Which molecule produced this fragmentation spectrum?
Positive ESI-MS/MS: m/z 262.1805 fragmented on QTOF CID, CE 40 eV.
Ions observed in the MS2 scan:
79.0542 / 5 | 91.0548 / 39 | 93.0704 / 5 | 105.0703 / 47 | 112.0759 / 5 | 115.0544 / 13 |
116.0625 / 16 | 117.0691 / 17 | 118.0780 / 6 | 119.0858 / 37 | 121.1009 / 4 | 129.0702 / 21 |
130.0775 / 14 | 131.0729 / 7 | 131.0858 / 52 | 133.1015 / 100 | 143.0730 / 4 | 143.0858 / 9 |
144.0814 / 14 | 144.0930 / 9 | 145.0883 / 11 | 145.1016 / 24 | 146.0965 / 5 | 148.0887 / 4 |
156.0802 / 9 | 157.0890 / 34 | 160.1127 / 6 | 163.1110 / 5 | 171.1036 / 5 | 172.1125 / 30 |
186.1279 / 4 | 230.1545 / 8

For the [M+H-CH3OH]+ case the neutral comes to 262.1805 + 31.0189 = 293.1994 Da.
Within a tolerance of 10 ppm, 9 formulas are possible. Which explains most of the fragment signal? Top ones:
C10H27N7OS -1.2 ppm, 2%
C17H27NO3 +1.2 ppm, 95%
C11H28N5O2P +4.7 ppm, 36%
C10H24FN7O2 +6.4 ppm, 73%
Scoring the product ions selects C17H27NO3 (mass error +1.2 ppm, RDBE 5).
The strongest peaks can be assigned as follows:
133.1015 C10H13+, loss of C6H11NO2
131.0858 C10H11+, loss of C6H13NO2
119.0858 C9H11+, loss of C7H13NO2
105.0703 C8H9+, loss of C8H15NO2
91.0548 C7H7+, loss of C9H17NO2; benzyl/tropylium
Structural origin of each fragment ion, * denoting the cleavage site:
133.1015 *CC(*)c1cc(C)ccc1C
131.0858 *CC(*)c1cc(C)ccc1C
119.0858 *C(*)c1cc(C)ccc1C
105.0703 *c1cc(C)ccc1C
All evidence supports C17H27NO3 with the connectivity COC(CN1CC(c2cc(C)ccc2C)OCC1C)OC.
